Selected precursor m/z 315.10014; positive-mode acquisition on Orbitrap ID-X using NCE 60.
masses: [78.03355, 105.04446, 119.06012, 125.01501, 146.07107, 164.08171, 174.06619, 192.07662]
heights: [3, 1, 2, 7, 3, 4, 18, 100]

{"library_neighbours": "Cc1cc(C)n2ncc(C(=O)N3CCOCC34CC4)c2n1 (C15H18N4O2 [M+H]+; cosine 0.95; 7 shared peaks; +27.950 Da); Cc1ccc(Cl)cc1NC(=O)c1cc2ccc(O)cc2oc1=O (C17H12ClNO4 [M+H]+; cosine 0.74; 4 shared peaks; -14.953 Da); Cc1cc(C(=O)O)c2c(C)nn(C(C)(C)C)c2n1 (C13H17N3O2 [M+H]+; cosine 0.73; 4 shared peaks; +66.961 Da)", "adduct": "[M+H]+", "formula": "C16H15ClN4O", "fragments": "174.06619 C9H8N3O+, 146.07107 C8H8N3+, 125.01501 C7H6Cl+", "smiles": "Cc1cc(C)n2ncc(C(=O)NCc3ccc(Cl)cc3)c2n1"}
